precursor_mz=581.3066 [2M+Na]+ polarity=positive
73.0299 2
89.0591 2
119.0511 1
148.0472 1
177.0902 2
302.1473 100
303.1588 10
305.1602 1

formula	C14H21N3O3
precursor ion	C28H42N6NaO6+
smiles	COC(=O)CC1(NC(=O)c2cnn(C)c2)CCCCC1
name	methyl 2-[1-(1-methyl-1H-pyrazole-4-amido)cyclohexyl]acetate
instrument	Bruker timsTOF Pro 2
collision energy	60 eV
ccs	243.0
